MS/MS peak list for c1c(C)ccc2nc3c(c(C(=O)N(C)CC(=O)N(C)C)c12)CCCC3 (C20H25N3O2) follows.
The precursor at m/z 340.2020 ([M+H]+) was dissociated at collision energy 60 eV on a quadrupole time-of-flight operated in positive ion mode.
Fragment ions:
154.068,0.07 [C11H8N+]; 167.074,0.06 [C12H9N+]; 168.081,0.11 [C12H10N+]; 169.090,0.19 [C12H11N+]; 180.082,0.30 [C13H10N+]; 181.089,0.73 [C13H11N+]; 194.097,0.28 [C14H12N+]; 195.104,0.16 [C14H13N+]; 196.113,1.00 [C14H14N+]; 197.120,0.68 [C14H15N+]; 198.128,0.27 [C14H16N+]; 210.122,0.10; 223.125,0.04 [C15H15N2+]; 224.124,0.11; 225.139,0.10 [C15H17N2+]; 226.127,0.05
Collision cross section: 183.1
